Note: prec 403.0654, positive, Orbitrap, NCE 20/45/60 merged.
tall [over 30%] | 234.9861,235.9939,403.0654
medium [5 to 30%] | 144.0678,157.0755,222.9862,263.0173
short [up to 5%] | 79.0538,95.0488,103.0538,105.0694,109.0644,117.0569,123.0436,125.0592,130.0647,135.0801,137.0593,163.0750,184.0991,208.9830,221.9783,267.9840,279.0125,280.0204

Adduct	[M+H]+
Neutral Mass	402.0579
Formula	C19H19BrN2O3
Fragments	279.0125 C12H12BrN2O+, 263.0173 C12H12BrN2+, 235.9939 C10H9BrN2+, 234.9861 C10H8BrN2+, 222.9862 C9H8BrN2+, 157.0755 C10H9N2+, 144.0678 C9H8N2+, 135.0801 C9H11O+
Smiles	COc1ccc(OCC(O)Cn2cnc(-c3ccc(Br)cc3)c2)cc1
Name	1-[4-(4-Bromo-phenyl)-imidazol-1-yl]-3-(4-methoxy-phenoxy)-propan-2-ol
